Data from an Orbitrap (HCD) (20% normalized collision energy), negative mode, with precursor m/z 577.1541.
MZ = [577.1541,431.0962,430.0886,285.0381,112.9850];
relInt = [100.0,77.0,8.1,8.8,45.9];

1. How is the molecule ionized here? [M-H]-
2. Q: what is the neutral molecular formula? C27H30O14
3. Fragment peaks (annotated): 431.0962 C21H19O10-; 430.0886 C21H18O10-; 285.0381 C15H9O6-
4. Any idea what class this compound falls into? Flavonoid glycosides
5. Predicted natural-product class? Shikimates and Phenylpropanoids > Flavonoids
6. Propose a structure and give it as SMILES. CC1OC(Oc2cc(O)c3c(=O)c(OC4OC(C)C(O)C(O)C4O)c(-c4ccc(O)cc4)oc3c2)C(O)C(O)C1O
7. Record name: Kaempferitrin
